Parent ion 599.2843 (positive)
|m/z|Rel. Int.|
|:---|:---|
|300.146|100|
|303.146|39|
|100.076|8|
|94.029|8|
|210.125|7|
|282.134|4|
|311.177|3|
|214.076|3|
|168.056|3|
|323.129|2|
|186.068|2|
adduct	[2M+H]+
formula	C15H17N5O2
precursor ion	C30H35N10O4+
fragments	300.146 C15H18N5O2+; 282.134 C15H16N5O+
name	6-(2-hydroxy-3-methylbutyl)-3-phenyl-3H,6H,7H-[1,2,3]triazolo[4,5-d]pyrimidin-7-one
smiles	CC(C)C(O)Cn1cnc2c(nnn2-c2ccccc2)c1=O
instrument	Bruker timsTOF Pro 2
collision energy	stepped 20/40/60 eV
ccs	239.9
